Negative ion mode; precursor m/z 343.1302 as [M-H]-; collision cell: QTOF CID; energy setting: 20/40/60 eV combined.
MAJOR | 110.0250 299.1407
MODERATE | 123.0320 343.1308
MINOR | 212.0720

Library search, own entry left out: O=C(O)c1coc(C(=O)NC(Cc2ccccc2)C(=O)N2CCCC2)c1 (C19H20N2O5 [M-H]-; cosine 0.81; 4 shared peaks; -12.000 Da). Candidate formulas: C18H20N2O5 (+0.7 ppm), C15H24ClF3O3 (+2.5 ppm), C19H21FN2OS (+4.7 ppm), C16H17FN6O2 (-6.5 ppm); 73 CHNOPSFCl formulas within 10 ppm. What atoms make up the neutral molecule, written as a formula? C18H20N2O5. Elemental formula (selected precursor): C18H19N2O5-. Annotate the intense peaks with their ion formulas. 299.1407 C17H19N2O3-, 212.0720 C13H10NO2-, 110.0250 C5H4NO2-. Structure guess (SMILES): O=C(O)c1coc(C(=O)NCC(c2ccccc2)N2CCOCC2)c1.
